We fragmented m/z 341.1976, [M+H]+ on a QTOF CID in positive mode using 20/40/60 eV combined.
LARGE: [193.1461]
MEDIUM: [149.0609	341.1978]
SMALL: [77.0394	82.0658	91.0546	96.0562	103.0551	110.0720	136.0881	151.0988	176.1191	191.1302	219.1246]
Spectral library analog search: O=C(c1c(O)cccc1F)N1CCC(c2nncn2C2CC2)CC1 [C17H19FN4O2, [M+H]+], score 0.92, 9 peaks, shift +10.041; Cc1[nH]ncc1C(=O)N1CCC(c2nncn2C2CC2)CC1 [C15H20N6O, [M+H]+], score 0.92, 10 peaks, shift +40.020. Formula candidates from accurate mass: C10H26FN8O2P (+0.8 ppm), C19H24N4O2 (+1.2 ppm), C15H32O6S (-4.8 ppm), C15H20N10 (+9.1 ppm); 38 CHNOPSFCl formulas within 10 ppm. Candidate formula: C19H24N4O2. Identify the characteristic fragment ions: 77.0394 = phenyl. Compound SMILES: CCc1ccc(O)c(C(=O)N2CCC(c3nncn3C3CC3)CC2)c1.
